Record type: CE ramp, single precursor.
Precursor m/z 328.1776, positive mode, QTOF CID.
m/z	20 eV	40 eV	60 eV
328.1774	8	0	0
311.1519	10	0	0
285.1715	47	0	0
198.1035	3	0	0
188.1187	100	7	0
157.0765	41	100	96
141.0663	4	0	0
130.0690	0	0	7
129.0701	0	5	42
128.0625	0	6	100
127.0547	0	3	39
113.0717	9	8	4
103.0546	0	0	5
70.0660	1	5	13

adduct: [M+H]+
formula: C17H21N5O2
name: (2S)-N2-methyl-N2-[(5-phenyl-1H-pyrazol-3-yl)methyl]pyrrolidine-1,2-dicarboxamide
smiles: c1ccc(-c2cc(CN(C)C(=O)C3CCCN3C(N)=O)n[nH]2)cc1
